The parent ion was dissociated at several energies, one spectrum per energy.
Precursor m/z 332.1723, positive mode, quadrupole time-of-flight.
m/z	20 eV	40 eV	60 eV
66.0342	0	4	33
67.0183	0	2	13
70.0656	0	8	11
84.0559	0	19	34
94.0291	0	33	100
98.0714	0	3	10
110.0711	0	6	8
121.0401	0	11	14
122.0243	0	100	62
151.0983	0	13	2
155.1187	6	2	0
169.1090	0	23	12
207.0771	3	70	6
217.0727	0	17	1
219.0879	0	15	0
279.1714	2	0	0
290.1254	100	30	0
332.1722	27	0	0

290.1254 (C13H16N5O3+) rules the low-energy spectrum, and 94.0291 (C5H4NO+) rules the high-energy one.
{"adduct": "[M+H]+", "formula": "C16H21N5O3", "smiles": "CC(C)Oc1cc(C(=O)N2CCOC(c3nncn3C)C2)ccn1"}
